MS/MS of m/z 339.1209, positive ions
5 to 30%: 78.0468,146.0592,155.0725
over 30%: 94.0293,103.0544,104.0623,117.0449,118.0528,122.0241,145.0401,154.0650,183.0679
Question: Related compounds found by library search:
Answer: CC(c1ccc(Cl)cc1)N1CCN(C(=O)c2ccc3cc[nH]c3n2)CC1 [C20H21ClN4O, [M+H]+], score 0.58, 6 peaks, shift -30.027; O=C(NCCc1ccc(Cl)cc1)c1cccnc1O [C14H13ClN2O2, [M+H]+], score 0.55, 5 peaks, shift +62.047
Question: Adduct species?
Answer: [M+H]+
Question: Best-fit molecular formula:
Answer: C16H14N6O3
Question: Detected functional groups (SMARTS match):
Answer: amide, nitro, benzene ring, pyridine
Question: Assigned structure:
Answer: O=C(NCCc1cccc([N+](=O)[O-])c1)c1cncc(-n2ccnn2)c1
Question: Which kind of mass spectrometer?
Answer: Bruker timsTOF Pro 2
Question: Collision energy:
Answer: 40 eV
Question: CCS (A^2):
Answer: 177.4
